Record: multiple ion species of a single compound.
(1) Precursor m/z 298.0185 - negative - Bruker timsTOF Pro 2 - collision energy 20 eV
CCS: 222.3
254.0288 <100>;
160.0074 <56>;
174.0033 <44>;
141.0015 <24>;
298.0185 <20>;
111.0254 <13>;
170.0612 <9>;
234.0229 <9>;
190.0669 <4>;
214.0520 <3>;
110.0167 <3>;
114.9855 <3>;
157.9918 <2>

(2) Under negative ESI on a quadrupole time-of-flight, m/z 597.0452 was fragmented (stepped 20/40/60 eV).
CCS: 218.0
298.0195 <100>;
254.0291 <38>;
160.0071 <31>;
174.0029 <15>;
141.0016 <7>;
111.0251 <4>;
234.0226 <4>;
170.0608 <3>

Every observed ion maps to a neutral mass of 299.0258 from 298.0185 as [M-H]-, 299.0262 from 597.0452 as [2M-H]-.
Q: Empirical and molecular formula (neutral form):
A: C12H10FNO5S
Q: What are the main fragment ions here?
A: from the [2M-H]- precursor, 298.0195 C12H9FNO5S-; 254.0291 C11H9FNO3S-; 174.0029 C6H5FNO2S-; 141.0016 C6H5O2S-; 111.0251 C6H4FO-
Q: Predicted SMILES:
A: O=C(O)c1ccc(F)c(S(=O)(=O)NCc2ccco2)c1
